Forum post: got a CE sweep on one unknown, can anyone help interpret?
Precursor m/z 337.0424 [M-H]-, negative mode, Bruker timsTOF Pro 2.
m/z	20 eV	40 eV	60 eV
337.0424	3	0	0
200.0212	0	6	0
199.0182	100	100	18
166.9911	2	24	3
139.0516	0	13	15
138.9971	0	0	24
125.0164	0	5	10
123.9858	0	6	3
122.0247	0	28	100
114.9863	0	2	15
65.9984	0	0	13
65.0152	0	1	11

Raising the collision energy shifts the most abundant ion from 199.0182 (C7H7N2O3S-) to 122.0247 (C6H4NO2-).
Fragments	199.0182 C7H7N2O3S-; 139.0516 C6H7N2O2-; 138.9971 C5H3N2OS-; 122.0247 C6H4NO2-
Formula	C15H15ClN2O3S
Smiles	COC(=O)c1c(SCCc2ccccc2Cl)nc(=O)[nH]c1C
